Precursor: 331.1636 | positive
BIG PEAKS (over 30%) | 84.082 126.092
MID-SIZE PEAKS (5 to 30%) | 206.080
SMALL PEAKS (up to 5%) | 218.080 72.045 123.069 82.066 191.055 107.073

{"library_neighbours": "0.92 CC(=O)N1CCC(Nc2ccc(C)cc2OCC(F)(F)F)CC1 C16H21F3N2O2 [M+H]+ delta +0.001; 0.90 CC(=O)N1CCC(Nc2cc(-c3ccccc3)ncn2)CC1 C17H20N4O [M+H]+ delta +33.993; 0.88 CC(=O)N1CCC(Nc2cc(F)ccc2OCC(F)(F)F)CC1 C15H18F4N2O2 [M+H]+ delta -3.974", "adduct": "[M+H]+", "neutral_mass": "330.1555", "formula": "C16H21F3N2O2", "precursor_ion": "C16H22F3N2O2+", "fragments": "218.080 C10H11F3NO+; 206.080 C9H11F3NO+; 126.092 C7H12NO+; 84.082 C5H10N+", "groups": "amide; aniline nitrogen; benzene ring; piperidine; trifluoromethyl", "smiles": "CC(=O)N1CCC(Nc2cccc(OCC(F)(F)F)c2C)CC1", "instrument": "Bruker timsTOF Pro 2", "collision_energy": "40 eV", "ccs": "174.7"}
